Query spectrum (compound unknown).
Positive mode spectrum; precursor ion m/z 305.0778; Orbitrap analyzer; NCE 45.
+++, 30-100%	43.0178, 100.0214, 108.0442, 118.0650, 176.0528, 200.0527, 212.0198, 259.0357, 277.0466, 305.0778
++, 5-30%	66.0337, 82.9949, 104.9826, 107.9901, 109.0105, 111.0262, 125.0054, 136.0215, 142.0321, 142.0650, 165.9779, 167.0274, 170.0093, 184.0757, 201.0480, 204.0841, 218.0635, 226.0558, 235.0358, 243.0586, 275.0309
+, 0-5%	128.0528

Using [M+H]+, the arithmetic 305.0778 - 1.0073 gives 304.0705 Da for M.
Within 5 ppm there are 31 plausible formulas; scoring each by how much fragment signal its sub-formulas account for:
C9H15F3N2O4S +0.2 ppm, 71%
C15H16N2OS2 +0.4 ppm, 100%
C12H17FN2O2S2 -3.4 ppm, 59%
On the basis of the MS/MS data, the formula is C15H16N2OS2 (+0.4 ppm; 9 rings and double bonds).
Fragment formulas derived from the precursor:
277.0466 C13H13N2OS2+, loss of ethylene (C2H4)
259.0357 C13H11N2S2+, loss of C2H6O
243.0586 C13H11N2OS+, loss of C2H6S
212.0198 C9H10NOS2+, loss of C6H7N
170.0093 C7H8NS2+, loss of C8H9NO
165.9779 C7H4NS2+, loss of C8H13NO
43.0178 C2H3O+, loss of C13H14N2S2
Cleavage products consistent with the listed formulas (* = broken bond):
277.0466 *Sc1nc(=S)n(-c2ccccc2)c(C)c1C(C)=O
259.0357 *c1c(SCC)nc(=S)n(-c2ccccc2)c1C
243.0586 *c1nc(=S)n(-c2ccccc2)c(C)c1C(C)=O
The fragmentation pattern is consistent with CCSc1nc(=S)n(-c2ccccc2)c(C)c1C(C)=O, formula C15H16N2OS2.
